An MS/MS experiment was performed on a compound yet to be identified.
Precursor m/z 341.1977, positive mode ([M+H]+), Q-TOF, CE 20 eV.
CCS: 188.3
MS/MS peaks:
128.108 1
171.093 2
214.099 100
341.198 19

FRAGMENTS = 214.099 C12H12N3O+
FORMULA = C19H24N4O2
RDBE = 10
SMILES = O=C(NCc1nc2ccccc2n1C1CC1)N1CCC2(CCOC2)C1
